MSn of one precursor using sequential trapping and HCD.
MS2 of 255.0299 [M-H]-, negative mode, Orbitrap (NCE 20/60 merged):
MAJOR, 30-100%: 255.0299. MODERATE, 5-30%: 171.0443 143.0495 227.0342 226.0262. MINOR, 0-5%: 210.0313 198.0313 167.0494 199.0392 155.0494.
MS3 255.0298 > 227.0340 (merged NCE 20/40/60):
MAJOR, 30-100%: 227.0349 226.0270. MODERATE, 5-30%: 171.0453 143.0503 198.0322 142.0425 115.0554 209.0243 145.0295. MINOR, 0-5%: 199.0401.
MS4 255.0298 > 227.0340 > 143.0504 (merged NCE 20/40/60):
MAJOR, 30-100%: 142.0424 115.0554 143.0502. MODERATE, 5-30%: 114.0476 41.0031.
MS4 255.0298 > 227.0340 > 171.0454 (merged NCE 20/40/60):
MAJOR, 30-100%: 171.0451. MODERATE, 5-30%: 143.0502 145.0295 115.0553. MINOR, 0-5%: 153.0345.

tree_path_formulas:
C14H7O5- -(CO)-> C13H7O4- -(C2O2)-> C11H7O2-
{"formula": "C14H8O5", "np_class": "Polyketides / Polycyclic aromatic polyketides / Anthraquinones and anthrones", "name": "Anthragallol", "smiles": "O=C1c2ccccc2C(=O)c2c1cc(O)c(O)c2O"}
